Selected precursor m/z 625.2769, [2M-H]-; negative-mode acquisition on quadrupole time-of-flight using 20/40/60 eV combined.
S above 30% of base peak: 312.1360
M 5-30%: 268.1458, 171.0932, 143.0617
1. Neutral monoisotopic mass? 313.1426
2. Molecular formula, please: C17H19N3O3
3. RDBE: 10
4. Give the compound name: 1-(1-ethyl-5-phenyl-1H-pyrazole-4-carbonyl)-3-methylazetidine-3-carboxylic acid
5. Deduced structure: CCn1ncc(C(=O)N2CC(C)(C(=O)O)C2)c1-c1ccccc1
